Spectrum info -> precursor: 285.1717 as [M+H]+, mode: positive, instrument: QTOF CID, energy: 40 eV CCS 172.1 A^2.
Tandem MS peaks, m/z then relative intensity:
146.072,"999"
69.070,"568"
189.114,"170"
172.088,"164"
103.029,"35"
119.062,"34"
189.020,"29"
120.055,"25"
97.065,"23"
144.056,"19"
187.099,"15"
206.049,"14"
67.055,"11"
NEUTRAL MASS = 284.1637
PRECURSOR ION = C16H21N4O+
FORMULA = C16H20N4O
SMILES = N#Cc1cccc(N2CCN(C(=O)C3CCCC3)CC2)n1
